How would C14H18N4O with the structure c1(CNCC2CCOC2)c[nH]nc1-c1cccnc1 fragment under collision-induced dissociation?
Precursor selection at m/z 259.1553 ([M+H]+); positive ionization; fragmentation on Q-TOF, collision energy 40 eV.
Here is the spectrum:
M/Z  Abund  label
158.072  100  C9H8N3+
130.066  81
131.062  66  C8H7N2+
118.054  41  C7H6N2+
103.055  21
141.045  14  C9H5N2+
117.058  11
160.088  10  C9H10N3+
Collision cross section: 155.4
